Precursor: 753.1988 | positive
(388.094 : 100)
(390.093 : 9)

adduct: [2M+Na]+
neutral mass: 365.1045
formula: C16H19N3O5S
instrument: Bruker timsTOF Pro 2
collision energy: 40 eV
ccs: 278.1
